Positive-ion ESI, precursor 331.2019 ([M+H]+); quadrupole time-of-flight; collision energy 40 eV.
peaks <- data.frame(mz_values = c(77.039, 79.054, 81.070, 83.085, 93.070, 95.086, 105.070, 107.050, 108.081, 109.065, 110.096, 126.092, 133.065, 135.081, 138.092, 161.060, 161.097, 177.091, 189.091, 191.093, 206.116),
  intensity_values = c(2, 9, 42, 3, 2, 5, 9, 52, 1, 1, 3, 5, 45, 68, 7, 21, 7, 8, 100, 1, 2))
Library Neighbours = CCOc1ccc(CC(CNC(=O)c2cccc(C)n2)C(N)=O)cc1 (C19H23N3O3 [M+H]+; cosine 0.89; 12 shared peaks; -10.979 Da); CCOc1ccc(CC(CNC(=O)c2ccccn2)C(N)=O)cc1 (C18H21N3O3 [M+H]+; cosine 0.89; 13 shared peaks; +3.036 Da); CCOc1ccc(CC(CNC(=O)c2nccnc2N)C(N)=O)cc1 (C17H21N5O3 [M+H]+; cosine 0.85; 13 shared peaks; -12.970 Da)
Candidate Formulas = C11H28ClFN6O2 (0.0 ppm), C19H26N2O3 (+0.9 ppm), C17H25F3N2O (+8.3 ppm); 25 CHNOPSFCl formulas within 10 ppm
Formula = C19H26N2O3
Fragments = 189.091 C12H13O2+, 135.081 C9H11O+, 107.050 C7H7O+
Diagnostic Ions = 107.050 = hydroxybenzyl
Smiles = CCOc1ccc(CC(CNC(=O)C2CC=CCC2)C(N)=O)cc1
